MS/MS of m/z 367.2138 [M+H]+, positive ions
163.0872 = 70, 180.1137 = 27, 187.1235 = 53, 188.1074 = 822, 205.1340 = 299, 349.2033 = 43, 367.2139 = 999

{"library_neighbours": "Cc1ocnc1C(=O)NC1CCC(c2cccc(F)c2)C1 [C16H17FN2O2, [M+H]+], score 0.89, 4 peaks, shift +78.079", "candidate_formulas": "C21H26N4O2 (+2.6 ppm), C13H27F5N4O2 (+3.0 ppm), C13H31ClN8S (-4.3 ppm), C19H36Cl2O2 (-7.4 ppm); 41 CHNOPSFCl formulas within 10 ppm", "formula": "C21H26N4O2", "rdbe": "11", "smiles": "N1(CC(NC(=O)Cc2n[nH]c3c2CCCC3)c2ccccc2)CCCC1=O", "instrument": "Bruker timsTOF Pro 2", "collision_energy": "20 eV", "ccs": "193.6"}
